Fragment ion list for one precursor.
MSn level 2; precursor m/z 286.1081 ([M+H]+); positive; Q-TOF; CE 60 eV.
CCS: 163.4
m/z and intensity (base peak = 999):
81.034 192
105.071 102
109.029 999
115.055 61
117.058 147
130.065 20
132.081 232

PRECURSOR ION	C16H16NO4+
FORMULA	C16H15NO4
RDBE	10
SMILES	C(=O)(c1coc(C)c1)N1CCc2ccccc2C1C(=O)O
